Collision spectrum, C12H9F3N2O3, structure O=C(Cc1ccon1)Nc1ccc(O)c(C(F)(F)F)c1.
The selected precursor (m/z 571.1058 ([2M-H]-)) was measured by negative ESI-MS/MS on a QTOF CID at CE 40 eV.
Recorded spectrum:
222.038 (9), 237.049 (4), 257.054 (4), 285.049 (100)
CCS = 226.5
